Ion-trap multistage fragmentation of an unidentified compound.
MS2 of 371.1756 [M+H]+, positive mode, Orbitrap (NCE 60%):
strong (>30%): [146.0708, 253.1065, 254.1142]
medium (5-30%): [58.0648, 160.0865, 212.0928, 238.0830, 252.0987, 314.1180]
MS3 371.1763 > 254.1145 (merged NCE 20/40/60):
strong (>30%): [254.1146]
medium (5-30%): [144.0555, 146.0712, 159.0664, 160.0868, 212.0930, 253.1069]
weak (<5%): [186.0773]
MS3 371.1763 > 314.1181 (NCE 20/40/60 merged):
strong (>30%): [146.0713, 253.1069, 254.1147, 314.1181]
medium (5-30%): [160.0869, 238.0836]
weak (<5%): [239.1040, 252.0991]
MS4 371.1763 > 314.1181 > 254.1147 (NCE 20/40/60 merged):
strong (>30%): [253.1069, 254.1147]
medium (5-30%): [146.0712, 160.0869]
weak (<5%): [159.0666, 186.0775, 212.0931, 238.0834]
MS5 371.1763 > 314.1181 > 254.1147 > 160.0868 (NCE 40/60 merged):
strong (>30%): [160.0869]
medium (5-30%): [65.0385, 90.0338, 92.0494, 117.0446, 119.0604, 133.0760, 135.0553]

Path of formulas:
C17H23N8S+ -(C5H11NS)-> C12H12N7+
C17H23N8S+ -(C3H7N)-> C14H16N7S+ -(C2H4S)-> C12H12N7+ -(C3H2N4)-> C9H10N3+
Molecular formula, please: C17H22N8S. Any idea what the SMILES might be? CCSc1nc2ncc(-c3ccnc(N4CCN(C)CC4)n3)c(C)n2n1.
